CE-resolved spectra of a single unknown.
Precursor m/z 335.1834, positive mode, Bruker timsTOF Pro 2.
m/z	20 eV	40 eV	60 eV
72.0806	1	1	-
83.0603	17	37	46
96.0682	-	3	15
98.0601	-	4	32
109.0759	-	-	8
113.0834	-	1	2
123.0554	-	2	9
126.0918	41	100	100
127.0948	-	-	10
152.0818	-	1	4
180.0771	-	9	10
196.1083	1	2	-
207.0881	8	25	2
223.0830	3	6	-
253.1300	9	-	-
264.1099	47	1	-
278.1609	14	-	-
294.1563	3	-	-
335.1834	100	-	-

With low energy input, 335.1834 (C15H23N6O3+) is the prominent product ion; with high energy input, 126.0918 (C7H12NO+) is.
Adduct: [M+H]+
Fragments: 264.1099 C11H14N5O3+; 207.0881 C9H11N4O2+; 180.0771 C8H10N3O2+; 126.0918 C7H12NO+; 98.0601 C5H8NO+; 96.0682 C5H8N2+; 83.0603 C4H7N2+
Formula: C15H22N6O3
Smiles: CCN1CCOC(CNC(=O)c2nonc2C)C1c1cncn1C
